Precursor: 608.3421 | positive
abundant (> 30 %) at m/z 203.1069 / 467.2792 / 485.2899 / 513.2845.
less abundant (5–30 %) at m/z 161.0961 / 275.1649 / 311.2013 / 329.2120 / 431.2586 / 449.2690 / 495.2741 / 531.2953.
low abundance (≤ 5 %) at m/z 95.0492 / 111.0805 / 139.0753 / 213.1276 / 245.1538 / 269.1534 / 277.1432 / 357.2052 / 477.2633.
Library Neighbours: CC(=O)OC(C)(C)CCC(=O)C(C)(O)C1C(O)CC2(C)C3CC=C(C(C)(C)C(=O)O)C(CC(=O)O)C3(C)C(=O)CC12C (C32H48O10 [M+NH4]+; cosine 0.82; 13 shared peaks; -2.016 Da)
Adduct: [M+NH4]+
Neutral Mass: 590.3091
Candidate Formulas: C24H49F2N4O6PS (+0.7 ppm), C32H46O10 (-1.4 ppm), C27H47ClF4N2O5 (-4.6 ppm); 188 CHNOPSFCl formulas within 5 ppm
Formula: C32H46O10
Smiles: CC(=O)OC(C)(C)C=CC(=O)C(C)(O)C1C(O)CC2(C)C3CC=C(C(C)(C)C(=O)O)C(CC(=O)O)C3(C)C(=O)CC12C
Instrument: Orbitrap ID-X
Collision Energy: NCE 20%
